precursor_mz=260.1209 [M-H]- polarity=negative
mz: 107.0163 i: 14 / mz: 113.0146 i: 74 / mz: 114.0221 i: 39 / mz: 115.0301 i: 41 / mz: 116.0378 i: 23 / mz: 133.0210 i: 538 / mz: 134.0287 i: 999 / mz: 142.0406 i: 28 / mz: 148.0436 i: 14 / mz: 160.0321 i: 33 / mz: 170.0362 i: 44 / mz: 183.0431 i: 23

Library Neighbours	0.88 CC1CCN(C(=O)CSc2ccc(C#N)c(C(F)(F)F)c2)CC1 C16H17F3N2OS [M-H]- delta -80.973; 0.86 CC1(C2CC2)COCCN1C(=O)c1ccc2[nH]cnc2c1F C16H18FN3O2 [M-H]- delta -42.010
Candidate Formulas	C14H16FN3O (+1.7 ppm), C11H17F2N3O2 (-2.7 ppm), C13H21ClFNO (-5.3 ppm), C14H19N3S (-6.9 ppm), C8H18F3N3O3 (-7.1 ppm); 12 CHNOPSFCl formulas within 10 ppm
Formula	C14H16FN3O
Fragments	134.0287 C7H3FN2-; 133.0210 C7H2FN2-; 113.0146 C7HN2-
Smiles	c1(F)c(C(=O)N2CCCCCC2)ccc2[nH]cnc12
Instrument	Bruker timsTOF Pro 2
Collision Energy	60 eV
Ccs	161.3
